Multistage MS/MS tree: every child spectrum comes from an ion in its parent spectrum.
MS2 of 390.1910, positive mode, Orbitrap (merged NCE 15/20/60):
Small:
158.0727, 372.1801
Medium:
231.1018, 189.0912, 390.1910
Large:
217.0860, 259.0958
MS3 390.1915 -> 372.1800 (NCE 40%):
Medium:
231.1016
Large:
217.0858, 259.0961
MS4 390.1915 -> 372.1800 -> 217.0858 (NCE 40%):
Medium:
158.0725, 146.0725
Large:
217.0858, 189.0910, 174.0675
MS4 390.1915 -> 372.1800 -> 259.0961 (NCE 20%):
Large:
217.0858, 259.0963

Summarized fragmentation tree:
C21H28NO6+ -(H2O)-> C21H26NO5+ -(C8H13NO2)-> C13H13O3+
C21H28NO6+ -(H2O)-> C21H26NO5+ -(C6H11NO)-> C15H15O4+
ADDUCT	[M+H]+
FORMULA	C21H27NO6
CLASS	Amino acids, peptides, and analogues
SMILES	COc1ccc2c(C)c(CCC(=O)NC(CC(C)C)C(=O)O)c(=O)oc2c1C
NAME	EiM07-28543
